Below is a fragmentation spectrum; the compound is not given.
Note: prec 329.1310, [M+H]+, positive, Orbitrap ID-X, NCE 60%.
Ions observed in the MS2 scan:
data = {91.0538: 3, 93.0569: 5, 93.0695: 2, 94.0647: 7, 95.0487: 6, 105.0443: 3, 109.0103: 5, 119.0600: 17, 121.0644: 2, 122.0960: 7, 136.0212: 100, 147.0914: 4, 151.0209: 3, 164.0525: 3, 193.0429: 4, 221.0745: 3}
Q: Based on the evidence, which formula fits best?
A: C18H20N2O2S
Q: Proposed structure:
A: CCN(C(=S)NC(=O)COc1ccc(C)cc1)c1ccccc1
